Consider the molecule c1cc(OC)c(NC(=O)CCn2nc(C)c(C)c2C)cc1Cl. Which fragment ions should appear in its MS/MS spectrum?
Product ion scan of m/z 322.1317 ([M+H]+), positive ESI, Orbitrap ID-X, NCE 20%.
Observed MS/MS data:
165.102|1.000 "C9H13N2O+"
111.092|0.301 "C6H11N2+"
212.047|0.249 "C10H11ClNO2+"
322.132|0.206 "C16H21ClN3O2+"
55.018|0.037 "C3H3O+"
